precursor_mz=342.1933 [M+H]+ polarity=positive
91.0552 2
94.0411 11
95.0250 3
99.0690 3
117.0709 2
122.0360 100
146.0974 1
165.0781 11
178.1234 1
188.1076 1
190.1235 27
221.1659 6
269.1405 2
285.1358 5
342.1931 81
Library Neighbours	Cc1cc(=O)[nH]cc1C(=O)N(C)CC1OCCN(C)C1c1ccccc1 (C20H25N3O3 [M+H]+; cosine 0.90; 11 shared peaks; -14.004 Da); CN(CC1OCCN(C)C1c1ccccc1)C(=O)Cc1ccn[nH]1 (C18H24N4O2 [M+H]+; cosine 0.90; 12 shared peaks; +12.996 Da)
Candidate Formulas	C18H23N5O2 (+2.5 ppm), C17H28ClN3O2 (-2.9 ppm), C10H27N7O4S (+4.4 ppm), C10H28ClN9S (-4.9 ppm), C13H23F4N5O (+6.3 ppm); 32 CHNOPSFCl formulas within 10 ppm
Formula	C18H23N5O2
Smiles	C1COC(CN(C)C(=O)c2cncnc2N)C(c2ccccc2)N1C
Instrument	Bruker timsTOF Pro 2
Collision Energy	20/40/60 eV combined
Ccs	179.6
